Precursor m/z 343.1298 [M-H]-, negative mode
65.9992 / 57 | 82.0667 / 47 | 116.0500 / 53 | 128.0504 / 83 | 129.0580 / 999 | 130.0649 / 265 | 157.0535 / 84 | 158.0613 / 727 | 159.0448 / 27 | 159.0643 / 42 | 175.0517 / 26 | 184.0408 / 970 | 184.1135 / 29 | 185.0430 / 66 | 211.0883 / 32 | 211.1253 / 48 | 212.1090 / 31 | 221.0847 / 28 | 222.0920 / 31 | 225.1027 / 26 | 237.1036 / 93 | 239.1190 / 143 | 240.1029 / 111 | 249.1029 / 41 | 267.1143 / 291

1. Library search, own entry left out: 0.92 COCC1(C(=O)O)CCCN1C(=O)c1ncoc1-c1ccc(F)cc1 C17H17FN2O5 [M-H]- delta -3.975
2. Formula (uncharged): C18H20N2O5
3. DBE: 10
4. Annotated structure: COCC1(C(=O)O)CCCN1C(=O)c1ncoc1-c1ccc(C)cc1
5. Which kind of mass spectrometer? Bruker timsTOF Pro 2
6. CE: 40 eV
7. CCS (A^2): 183.2
